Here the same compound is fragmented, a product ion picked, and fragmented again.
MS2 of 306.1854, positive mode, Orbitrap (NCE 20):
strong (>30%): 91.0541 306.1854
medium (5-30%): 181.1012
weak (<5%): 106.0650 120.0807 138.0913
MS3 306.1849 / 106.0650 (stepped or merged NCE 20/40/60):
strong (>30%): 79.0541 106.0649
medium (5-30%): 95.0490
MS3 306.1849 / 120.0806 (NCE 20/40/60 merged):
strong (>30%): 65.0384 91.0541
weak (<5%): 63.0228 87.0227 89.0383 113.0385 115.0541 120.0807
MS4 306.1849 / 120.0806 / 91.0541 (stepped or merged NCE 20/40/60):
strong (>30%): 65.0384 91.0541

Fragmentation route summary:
C21H24NO+, minus C14H16O gives C7H8N+
C21H24NO+, minus C13H14O gives C8H10N+, minus CH3N gives C7H7+
Name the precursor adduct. [M+H]+
Which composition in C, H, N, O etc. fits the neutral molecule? C21H23NO
Write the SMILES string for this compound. O=C(C1CC=CCC1)N(Cc1ccccc1)Cc1ccccc1
